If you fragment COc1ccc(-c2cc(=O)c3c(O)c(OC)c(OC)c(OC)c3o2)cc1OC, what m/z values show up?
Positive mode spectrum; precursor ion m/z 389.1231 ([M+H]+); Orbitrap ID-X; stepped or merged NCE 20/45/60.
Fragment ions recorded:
MINOR: 343.0442. MODERATE: 113.0229; 148.0519; 165.0547; 167.0337; 227.0549; 313.0733; 316.0585; 328.0940 [C18H16O6+]; 331.0816 [C17H15O7+]. MAJOR: 163.0754; 169.0134; 197.0083; 215.0192; 341.0664 [C18H13O7+]; 359.0765 [C18H15O8+]; 389.1235 [C20H21O8+].
